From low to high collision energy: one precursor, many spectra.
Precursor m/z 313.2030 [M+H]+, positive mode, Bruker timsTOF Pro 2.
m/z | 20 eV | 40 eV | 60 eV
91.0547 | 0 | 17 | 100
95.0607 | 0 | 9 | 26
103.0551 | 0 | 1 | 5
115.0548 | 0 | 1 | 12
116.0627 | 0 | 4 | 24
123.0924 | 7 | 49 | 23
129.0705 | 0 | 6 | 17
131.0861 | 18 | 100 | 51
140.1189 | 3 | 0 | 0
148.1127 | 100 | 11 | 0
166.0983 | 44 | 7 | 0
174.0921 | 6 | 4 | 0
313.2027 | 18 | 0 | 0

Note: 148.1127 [C10H14N+] is the top peak at low CE, replaced by 91.0547 [C7H7+] once the energy is high.
fragments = 166.0983 C8H12N3O+, 148.1127 C10H14N+, 131.0861 C10H11+, 129.0705 C10H9+, 123.0924 C7H11N2+, 116.0627 C9H8+, 115.0548 C9H7+, 95.0607 C5H7N2+
formula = C18H24N4O
smiles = c1cccc(C2CCCN2C(=O)NC(C)Cc2cc(C)[nH]n2)c1
